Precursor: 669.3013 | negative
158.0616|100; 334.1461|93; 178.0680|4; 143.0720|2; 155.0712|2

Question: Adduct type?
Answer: [2M-H]-
Question: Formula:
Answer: C18H22FNO4
Question: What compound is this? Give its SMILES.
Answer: O=C(O)C(CNC(=O)C1(c2ccccc2F)CC1)C1CCOCC1
Question: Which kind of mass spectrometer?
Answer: Bruker timsTOF Pro 2
Question: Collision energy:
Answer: 60 eV
Question: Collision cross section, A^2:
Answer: 245.8
